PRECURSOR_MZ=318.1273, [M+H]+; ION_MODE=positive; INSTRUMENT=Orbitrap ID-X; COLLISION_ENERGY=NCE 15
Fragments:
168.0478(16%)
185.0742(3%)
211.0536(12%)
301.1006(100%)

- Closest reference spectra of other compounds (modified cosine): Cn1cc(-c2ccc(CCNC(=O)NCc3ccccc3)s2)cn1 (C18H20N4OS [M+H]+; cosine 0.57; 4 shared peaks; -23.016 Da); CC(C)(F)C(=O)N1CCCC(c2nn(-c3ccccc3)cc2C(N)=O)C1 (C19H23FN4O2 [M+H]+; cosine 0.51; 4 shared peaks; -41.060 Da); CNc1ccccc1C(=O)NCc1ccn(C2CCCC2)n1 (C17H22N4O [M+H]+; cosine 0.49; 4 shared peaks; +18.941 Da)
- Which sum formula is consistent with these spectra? C16H19N3O2S
- Elemental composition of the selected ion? C16H20N3O2S+
- Exercise: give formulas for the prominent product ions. 301.1006 C16H17N2O2S+, 211.0536 C9H11N2O2S+, 168.0478 C8H10NOS+
- Please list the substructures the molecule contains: amide; urea; benzene ring; thiophene
- Output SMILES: CCc1c(C)sc(NC(=O)Nc2ccc(C)cc2)c1C(N)=O
- Name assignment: 4-ethyl-5-methyl-2-[(4-toluidinocarbonyl)amino]thiophene-3-carboxamide
